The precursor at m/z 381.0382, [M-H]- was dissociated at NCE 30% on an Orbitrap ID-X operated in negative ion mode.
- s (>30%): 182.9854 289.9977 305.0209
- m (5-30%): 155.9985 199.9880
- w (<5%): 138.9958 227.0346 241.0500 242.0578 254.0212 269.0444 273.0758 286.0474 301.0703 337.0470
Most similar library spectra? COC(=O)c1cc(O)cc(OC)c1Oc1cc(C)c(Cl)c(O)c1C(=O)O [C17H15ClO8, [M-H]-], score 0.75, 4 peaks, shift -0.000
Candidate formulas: C17H15ClO8 (-0.2 ppm), C19H11F5OS (+1.0 ppm), C14H9F3N6O2S (-1.3 ppm); 105 CHNOPSFCl formulas within 5 ppm
Formula: C17H15ClO8
Name: 3-chloro-6-hydroxy-2-(4-hydroxy-2-methoxy-6-methoxycarbonylphenoxy)-4-methylbenzoic acid
Molecular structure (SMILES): COC(=O)c1cc(O)cc(OC)c1Oc1c(Cl)c(C)cc(O)c1C(=O)O
